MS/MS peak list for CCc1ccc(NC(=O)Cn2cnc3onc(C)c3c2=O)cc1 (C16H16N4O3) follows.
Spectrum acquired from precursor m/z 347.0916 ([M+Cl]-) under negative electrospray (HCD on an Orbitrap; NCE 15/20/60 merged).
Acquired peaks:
311.1151, 100 (C16H15N4O3-); 150.0301, 38; 149.0223, 11; 107.0118, 8; 65.9980, 7; 123.0192, 5; 181.0122, 4; 121.0036, 4; 82.0167, 3; 347.0928, 3; 311.0732, 2.
